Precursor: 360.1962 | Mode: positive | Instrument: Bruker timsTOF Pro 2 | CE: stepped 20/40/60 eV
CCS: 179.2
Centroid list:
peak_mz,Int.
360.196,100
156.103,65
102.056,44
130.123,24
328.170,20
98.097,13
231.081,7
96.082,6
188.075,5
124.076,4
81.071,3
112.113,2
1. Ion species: [M+H]+
2. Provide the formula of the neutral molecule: C16H29N3O4S
3. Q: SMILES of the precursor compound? COC1CCCN(C(=O)NC2CCCN(S(=O)(=O)C3CC3)C2)CC1
